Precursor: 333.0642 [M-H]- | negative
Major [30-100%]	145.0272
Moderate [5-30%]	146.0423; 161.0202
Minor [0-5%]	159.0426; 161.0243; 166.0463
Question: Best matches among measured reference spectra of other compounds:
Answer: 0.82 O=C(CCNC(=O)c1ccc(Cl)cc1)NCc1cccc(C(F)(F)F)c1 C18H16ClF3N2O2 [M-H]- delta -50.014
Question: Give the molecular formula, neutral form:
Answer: C12H13F3N4O2S
Question: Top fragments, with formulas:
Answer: 145.0272 C7H4F3-
Question: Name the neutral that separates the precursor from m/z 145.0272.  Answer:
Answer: C5H8N4O2S
Question: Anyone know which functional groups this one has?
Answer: sulfonamide, benzene ring, trifluoromethyl
Question: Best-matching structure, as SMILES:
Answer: CC(NS(=O)(=O)c1ccc(C(F)(F)F)cc1)c1nncn1C
Question: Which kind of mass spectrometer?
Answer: Bruker timsTOF Pro 2
Question: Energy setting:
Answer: 60 eV
Question: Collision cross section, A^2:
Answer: 167.6
